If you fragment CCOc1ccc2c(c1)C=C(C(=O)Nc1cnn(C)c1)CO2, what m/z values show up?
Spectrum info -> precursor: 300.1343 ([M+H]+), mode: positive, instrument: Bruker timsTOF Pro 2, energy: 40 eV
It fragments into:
mz,int,label
91.0548,6,C7H7+
124.0510,22,C5H6N3O+
131.0496,8,C9H7O+
147.0444,100,C9H7O2+
162.0662,5,C8H8N3O+
175.0397,11,C10H7O3+
175.0760,41,C11H11O2+
203.0707,13,C12H11O3+
